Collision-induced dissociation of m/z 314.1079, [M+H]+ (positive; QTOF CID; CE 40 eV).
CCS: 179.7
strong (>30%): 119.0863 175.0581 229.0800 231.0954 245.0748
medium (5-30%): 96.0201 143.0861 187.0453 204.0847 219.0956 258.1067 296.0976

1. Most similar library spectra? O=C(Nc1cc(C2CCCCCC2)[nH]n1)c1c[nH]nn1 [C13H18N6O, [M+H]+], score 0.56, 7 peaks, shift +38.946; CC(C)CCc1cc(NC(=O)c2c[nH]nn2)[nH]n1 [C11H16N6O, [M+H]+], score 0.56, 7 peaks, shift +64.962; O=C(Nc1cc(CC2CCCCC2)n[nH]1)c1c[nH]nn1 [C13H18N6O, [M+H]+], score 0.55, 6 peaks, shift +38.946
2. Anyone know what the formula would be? C15H15N5OS
3. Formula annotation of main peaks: 245.0748 C13H13N2OS+, 229.0800 C13H13N2S+, 119.0863 C9H11+
4. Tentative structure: Cc1ccc(Cc2cnc(NC(=O)c3c[nH]nn3)s2)cc1C
5. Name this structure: N-{5-[(3,4-dimethylphenyl)methyl]-1,3-thiazol-2-yl}-1H-1,2,3-triazole-4-carboxamide
